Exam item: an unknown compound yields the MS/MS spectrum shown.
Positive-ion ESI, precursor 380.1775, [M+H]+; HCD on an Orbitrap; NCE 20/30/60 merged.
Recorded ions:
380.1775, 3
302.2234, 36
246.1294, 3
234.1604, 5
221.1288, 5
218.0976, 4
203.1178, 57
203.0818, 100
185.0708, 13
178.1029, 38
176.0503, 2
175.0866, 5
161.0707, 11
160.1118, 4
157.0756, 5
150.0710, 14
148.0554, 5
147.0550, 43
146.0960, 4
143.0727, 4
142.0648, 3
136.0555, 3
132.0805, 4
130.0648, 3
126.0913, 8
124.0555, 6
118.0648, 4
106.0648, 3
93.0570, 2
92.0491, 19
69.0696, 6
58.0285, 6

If [M+H]+ is correct, the neutral compound is 380.1775 - 1.0073 = 379.1702 Da.
Elemental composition C22H22FN3O2 (+1.6 ppm, RDBE 13), picked from 38 formulas within 5 ppm.
Observed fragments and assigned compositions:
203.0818 C11H11N2O2+, loss of C11H12FN
185.0708 C11H9N2O+, loss of C11H14FNO
178.1029 C11H13FN+, loss of C11H10N2O2
161.0707 C9H9N2O+, loss of C13H14FNO
150.0710 C9H9FN+, loss of C13H14N2O2
147.0550 C8H7N2O+, loss of C14H16FNO
126.0913 C7H12NO+, loss of C15H11FN2O
124.0555 C7H7FN+, loss of C15H16N2O2
92.0491 C6H6N+, loss of C16H17FN2O2
Match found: C22H22FN3O2 / O=C(CCCc1ccc2[nH]c(=O)[nH]c2c1)N1CC2(CCC2)c2c(F)cccc21
